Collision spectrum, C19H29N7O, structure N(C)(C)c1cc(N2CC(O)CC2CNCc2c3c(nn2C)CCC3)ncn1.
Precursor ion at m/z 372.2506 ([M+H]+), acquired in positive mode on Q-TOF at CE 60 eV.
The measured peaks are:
91.055 2
93.058 3 C6H7N+
94.066 7 C6H8N+
95.063 4 C5H7N2+
106.066 7 C7H8N+
107.073 5 C7H9N+
119.061 3 C7H7N2+
120.068 4 C7H8N2+
135.092 100 C8H11N2+
163.099 4 C8H11N4+
203.130 5 C11H15N4+
221.141 13 C11H17N4O+
Ion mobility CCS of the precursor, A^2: 190.0
